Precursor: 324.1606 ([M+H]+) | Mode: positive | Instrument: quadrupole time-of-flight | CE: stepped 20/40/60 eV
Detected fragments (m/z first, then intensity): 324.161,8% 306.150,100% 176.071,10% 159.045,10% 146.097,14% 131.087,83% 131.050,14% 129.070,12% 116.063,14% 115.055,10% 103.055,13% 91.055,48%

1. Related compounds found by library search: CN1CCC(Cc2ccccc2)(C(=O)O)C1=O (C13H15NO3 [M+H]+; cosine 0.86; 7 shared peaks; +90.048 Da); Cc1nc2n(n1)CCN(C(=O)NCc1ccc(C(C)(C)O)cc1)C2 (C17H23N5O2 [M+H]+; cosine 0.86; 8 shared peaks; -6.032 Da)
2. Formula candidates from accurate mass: C10H22FN7O2S (-2.0 ppm), C20H21NO3 (+3.7 ppm), C8H21F4N7S (+5.6 ppm), C15H21F4NO2 (+7.7 ppm); 31 CHNOPSFCl formulas within 10 ppm
3. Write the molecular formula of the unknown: C20H21NO3
4. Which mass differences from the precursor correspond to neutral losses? H2O (water) to 306.150
5. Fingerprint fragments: 91.055 = benzyl/tropylium
6. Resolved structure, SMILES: CCC1c2ccccc2CN1C(=O)CCc1ccccc1C(=O)O
7. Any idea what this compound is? 2-[3-(1-ethyl-2,3-dihydro-1H-isoindol-2-yl)-3-oxopropyl]benzoic acid
